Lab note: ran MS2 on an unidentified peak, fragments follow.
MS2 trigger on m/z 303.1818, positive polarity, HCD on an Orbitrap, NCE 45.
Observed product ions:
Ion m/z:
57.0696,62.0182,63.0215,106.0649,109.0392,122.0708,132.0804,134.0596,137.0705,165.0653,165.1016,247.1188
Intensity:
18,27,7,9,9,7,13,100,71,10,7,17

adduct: [M+H]+
neutral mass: 302.1743
precursor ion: C16H23N4O2+
formula: C16H22N4O2
smiles: CNc1ccccc1C(=O)N1CCC(N2CCNC2=O)CC1
